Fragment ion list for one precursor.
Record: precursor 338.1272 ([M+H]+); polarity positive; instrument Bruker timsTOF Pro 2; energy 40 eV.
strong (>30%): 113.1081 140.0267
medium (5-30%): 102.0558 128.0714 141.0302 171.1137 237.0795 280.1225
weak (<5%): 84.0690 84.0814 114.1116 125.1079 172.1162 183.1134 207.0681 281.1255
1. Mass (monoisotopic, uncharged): 337.1193
2. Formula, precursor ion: C16H21ClN3O3+
3. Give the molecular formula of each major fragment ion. 171.1137 C8H15N2O2+, 140.0267 C7H7ClN+, 113.1081 C6H13N2+
4. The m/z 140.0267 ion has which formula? C7H7ClN+
5. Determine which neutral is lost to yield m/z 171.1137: C8H6ClNO
6. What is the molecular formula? C16H20ClN3O3
7. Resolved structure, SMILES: O=C(CO)N1CCN(C2CCN(c3ccccc3Cl)C2=O)CC1
